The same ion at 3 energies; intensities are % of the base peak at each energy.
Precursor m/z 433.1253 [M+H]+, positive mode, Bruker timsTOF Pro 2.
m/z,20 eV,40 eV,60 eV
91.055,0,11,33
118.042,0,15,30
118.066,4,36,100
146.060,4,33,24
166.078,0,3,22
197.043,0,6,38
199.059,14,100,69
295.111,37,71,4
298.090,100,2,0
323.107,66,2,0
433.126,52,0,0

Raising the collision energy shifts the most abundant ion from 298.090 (C17H16NO2S+) to 118.066 (C8H8N+).
FRAGMENTS	323.107 C15H19N2O4S+, 298.090 C17H16NO2S+, 295.111 C14H19N2O3S+, 199.059 C13H11S+, 197.043 C13H9S+, 146.060 C9H8NO+, 118.066 C8H8N+, 118.042 C8H6O+
FORMULA	C21H24N2O4S2
SMILES	N(C(=O)CCNC(=O)C(Sc1ccccc1)c1ccccc1)C1CCS(=O)(=O)C1
